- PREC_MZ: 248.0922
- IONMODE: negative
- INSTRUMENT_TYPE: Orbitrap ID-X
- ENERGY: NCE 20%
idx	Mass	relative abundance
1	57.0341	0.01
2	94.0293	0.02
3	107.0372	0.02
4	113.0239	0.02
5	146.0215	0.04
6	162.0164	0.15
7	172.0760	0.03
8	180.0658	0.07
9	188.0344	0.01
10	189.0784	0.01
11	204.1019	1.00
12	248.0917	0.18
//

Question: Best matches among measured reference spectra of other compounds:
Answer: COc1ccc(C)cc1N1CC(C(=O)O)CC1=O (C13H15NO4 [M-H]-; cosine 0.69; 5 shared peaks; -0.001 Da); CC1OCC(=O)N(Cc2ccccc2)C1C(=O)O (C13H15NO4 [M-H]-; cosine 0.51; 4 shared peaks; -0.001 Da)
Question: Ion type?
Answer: [M-H]-
Question: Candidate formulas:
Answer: C11H17F2NOS (-1.7 ppm), C13H15NO4 (-2.5 ppm), C14H16FNS (+2.9 ppm); 6 CHNOPSFCl formulas within 5 ppm
Question: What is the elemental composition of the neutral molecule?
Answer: C13H15NO4
Question: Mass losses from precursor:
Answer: CO2 (carbon dioxide) to 204.1019
Question: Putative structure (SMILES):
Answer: COc1ccccc1N1CC(C(=O)O)CCC1=O
